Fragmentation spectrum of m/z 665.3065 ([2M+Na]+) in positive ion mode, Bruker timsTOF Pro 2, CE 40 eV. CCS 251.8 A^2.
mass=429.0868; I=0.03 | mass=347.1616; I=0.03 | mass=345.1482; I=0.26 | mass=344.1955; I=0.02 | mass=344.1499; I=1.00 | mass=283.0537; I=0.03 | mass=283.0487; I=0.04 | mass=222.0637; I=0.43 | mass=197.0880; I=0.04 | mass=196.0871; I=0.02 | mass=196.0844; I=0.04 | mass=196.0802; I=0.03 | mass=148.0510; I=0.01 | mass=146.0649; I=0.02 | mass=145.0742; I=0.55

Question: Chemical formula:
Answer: C18H19N5O
Question: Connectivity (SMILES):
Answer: Cc1cccnc1CNC(=O)NCc1ccccc1-n1cccn1
